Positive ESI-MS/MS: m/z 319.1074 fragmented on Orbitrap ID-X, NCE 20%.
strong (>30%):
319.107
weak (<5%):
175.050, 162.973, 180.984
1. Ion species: [M+H]+
2. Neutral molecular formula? C19H14N2O3
3. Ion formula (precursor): C19H15N2O3+
4. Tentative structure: O=C1CC2c3ccccc3C1C1C(=O)N(c3cccnc3)C(=O)C21
